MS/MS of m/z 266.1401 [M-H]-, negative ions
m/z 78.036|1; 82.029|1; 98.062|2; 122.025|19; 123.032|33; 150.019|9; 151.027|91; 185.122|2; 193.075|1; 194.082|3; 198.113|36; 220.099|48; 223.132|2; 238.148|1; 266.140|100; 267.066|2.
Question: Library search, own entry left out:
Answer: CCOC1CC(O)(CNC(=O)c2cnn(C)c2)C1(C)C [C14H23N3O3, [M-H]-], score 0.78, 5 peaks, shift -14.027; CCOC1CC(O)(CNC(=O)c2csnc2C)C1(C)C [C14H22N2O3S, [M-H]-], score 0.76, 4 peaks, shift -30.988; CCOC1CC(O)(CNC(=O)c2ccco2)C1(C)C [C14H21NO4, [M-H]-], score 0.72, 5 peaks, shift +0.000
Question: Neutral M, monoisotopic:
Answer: 267.1471
Question: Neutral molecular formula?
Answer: C14H21NO4
Question: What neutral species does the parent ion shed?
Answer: C2H6O (ethanol) to 220.099
Question: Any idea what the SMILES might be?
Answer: CCOC1CC(O)(CNC(=O)c2ccoc2)C1(C)C
Question: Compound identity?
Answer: N-[(3-ethoxy-1-hydroxy-2,2-dimethylcyclobutyl)methyl]furan-3-carboxamide
Question: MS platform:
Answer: Bruker timsTOF Pro 2
Question: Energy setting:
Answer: 20 eV
Question: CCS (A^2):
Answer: 161.3
